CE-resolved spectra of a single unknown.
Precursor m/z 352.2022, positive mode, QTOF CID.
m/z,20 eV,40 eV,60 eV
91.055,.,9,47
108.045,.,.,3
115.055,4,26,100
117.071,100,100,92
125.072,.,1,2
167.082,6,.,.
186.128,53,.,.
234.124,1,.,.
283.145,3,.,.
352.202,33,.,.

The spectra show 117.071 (C9H9+) as the strongest signal at low energy, with 115.055 (C9H7+) taking its place at high energy.
adduct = [M+H]+
fragments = 186.128 C13H16N+; 117.071 C9H9+; 115.055 C9H7+; 91.055 C7H7+
formula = C21H25N3O2
smiles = c1ccccc1C=CCN1CCC(Oc2ccnc(CNC(C)=O)c2)C1
name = N-[(4-{[1-(3-phenylprop-2-en-1-yl)pyrrolidin-3-yl]oxy}pyridin-2-yl)methyl]acetamide
